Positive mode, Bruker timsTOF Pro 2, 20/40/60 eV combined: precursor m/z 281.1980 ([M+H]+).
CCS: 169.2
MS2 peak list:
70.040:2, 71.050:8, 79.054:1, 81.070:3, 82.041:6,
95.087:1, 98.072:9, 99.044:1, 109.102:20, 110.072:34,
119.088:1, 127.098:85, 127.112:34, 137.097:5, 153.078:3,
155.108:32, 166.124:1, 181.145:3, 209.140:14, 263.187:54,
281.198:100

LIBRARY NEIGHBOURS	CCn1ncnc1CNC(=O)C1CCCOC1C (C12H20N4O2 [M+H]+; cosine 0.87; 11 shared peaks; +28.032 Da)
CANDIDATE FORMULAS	C11H25FN4O3 (-1.2 ppm), C14H24N4O2 (+2.8 ppm), C11H28N4O2S (-9.2 ppm); 7 CHNOPSFCl formulas within 10 ppm
FORMULA	C14H24N4O2
GROUPS	amide
SMILES	CCn1ncnc1CNC(=O)C1CCCOC1C(C)C
